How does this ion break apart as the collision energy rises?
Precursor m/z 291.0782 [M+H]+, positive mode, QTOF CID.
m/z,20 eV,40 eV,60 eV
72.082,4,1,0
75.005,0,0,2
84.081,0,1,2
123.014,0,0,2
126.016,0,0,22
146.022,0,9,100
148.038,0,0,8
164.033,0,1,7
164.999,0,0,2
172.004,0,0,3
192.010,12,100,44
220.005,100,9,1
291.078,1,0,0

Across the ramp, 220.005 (C8H5F3NOS+) is the base peak at the low end and 146.022 (C6H3F3N+) at the high end.
Neutral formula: C12H13F3N2OS. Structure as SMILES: C(F)(F)(F)c1ccc(SCC(=O)N2CCCC2)nc1.
